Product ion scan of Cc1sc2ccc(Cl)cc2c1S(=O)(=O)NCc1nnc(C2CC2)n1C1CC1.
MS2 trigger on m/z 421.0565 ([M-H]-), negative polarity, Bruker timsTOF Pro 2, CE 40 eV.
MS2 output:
(63.9620,2%) "O2S-"
(64.9695,15%) "HO2S-"
(81.0455,35%)
(117.9973,15%)
(135.0683,2%) "C6H7N4-"
(166.9733,2%) "C8H4ClS-"
(179.9793,6%)
(180.9882,100%) "C9H6ClS-"
(183.0037,62%) "C9H8ClS-"
(239.0610,47%) "C9H11N4O2S-"
(240.0603,3%)
(244.9505,2%) "C9H6ClO2S2-"
(259.9617,15%) "C9H7ClNO2S2-"
(271.9607,2%) "C10H7ClNO2S2-"
(299.9882,2%)
(299.9946,3%)
(421.0573,12%) "C18H18ClN4O2S2-"
CCS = 190.5
